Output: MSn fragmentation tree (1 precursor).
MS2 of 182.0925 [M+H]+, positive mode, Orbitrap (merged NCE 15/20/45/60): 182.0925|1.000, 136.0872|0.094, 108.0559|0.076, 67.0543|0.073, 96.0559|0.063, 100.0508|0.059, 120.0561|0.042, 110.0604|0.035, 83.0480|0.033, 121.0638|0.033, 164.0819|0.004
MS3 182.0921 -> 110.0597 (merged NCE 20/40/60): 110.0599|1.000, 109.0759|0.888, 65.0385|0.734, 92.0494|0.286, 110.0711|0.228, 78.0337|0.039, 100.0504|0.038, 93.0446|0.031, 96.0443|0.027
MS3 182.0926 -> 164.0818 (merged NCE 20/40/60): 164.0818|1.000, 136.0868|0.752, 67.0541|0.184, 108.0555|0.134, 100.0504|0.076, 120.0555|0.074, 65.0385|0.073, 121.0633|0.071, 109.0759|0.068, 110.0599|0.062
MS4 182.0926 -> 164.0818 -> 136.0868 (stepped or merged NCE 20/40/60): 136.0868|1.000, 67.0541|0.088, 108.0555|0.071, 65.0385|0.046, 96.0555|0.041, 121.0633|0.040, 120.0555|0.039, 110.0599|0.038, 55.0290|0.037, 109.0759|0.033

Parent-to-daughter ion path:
C8H12N3O2+ -(H2O)-> C8H10N3O+ -(CO)-> C7H10N3+
Formula: C8H11N3O2
Smiles: n12cnnc1CCC(C(=O)O)CC2
